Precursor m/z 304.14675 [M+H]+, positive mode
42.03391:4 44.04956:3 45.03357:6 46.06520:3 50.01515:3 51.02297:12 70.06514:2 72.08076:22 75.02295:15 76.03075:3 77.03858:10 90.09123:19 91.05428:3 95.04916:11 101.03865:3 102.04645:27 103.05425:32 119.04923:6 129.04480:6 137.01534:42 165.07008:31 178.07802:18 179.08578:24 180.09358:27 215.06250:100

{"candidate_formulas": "C11H21F4N3S (+0.8 ppm), C18H22ClNO (+1.6 ppm), C17H22NO2P (+2.2 ppm), C8H20ClF2N7O (+2.9 ppm), C16H18FN3O2 (+3.9 ppm); 14 CHNOPSFCl formulas within 5 ppm", "formula": "C18H22ClNO", "precursor_ion": "C18H23ClNO+", "fragments": "215.06250 C14H12Cl+; 137.01534 C8H6Cl+; 103.05425 C8H7+", "class": "Diphenylmethanes", "name": "Chlorphenoxamine", "smiles": "CN(C)CCOC(C)(c1ccccc1)c1ccc(Cl)cc1", "instrument": "Orbitrap ID-X, MSn scans merged into one pseudo-MS2", "collision_energy": "stepped or merged NCE 15/20/40/60"}
